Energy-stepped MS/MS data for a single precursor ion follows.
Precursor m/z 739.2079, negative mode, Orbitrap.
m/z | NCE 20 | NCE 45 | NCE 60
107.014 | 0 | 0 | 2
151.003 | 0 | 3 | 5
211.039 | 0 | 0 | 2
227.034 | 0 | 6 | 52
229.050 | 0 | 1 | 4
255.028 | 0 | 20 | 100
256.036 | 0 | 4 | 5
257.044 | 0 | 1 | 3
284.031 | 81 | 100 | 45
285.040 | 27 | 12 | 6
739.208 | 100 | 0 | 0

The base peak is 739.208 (C33H39O19-) when the collision energy is low and 255.028 (C14H7O5-) when it is high.
{"adduct": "[M-H]-", "fragments": "285.040 C15H9O6-, 284.031 C15H8O6-, 255.028 C14H7O5-", "formula": "C33H40O19", "class": "Flavonoid glycosides", "name": "Clitorin", "smiles": "CC1OC(OCC2OC(Oc3c(-c4ccc(O)cc4)oc4cc(O)cc(O)c4c3=O)C(OC3OC(C)C(O)C(O)C3O)C(O)C2O)C(O)C(O)C1O", "reported_from": "Lysimachia nummularia, Lysimachia fortunei and 12 more"}
